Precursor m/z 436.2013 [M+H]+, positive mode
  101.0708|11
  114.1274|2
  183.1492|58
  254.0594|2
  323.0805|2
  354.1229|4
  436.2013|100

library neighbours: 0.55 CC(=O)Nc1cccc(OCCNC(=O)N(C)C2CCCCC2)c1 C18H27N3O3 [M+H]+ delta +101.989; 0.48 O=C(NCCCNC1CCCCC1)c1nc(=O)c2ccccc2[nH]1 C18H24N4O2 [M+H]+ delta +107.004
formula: C20H29N5O4S
smiles: CN(CCNC(=O)c1nnc(-c2ccc(S(=O)(=O)N(C)C)cc2)o1)C1CCCCC1
name: N-{2-[CYCLOHEXYL(METHYL)AMINO]ETHYL}-5-[4-(DIMETHYLSULFAMOYL)PHENYL]-1,3,4-OXADIAZOLE-2-CARBOXAMIDE
instrument: Orbitrap ID-X
collision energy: 20% (normalized)
